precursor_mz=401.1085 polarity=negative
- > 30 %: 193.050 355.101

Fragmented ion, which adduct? [M+HCOO]-. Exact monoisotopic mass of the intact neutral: 356.1107. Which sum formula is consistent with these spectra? C16H20O9. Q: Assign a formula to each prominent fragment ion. 193.050 C10H9O4-. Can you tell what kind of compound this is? Carbohydrates and carbohydrate conjugates. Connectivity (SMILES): OC(=O)C=Cc1ccc(OC)cc1OC1OC(CO)C(O)C(O)C1O. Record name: 2-beta-D-Glucopyranosyloxy-4-methoxy-cis-cinnamic acid. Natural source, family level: Asteraceae. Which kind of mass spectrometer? Orbitrap ID-X. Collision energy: NCE 15%.
